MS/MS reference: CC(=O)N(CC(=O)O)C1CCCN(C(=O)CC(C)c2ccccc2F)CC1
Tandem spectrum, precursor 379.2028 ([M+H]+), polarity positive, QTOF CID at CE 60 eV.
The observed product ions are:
msms <- data.frame(mz = c(77.039, 81.069, 84.081, 96.079, 98.097, 103.055, 109.046, 121.046, 123.061),
  intensity = c(92, 30, 33, 21, 751, 527, 180, 38, 999),
  assignment = c(NA, "C6H9+", "C5H10N+", NA, "C6H12N+", NA, "C7H6F+", "C8H6F+", "C8H8F+"))
CCS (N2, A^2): 186.4
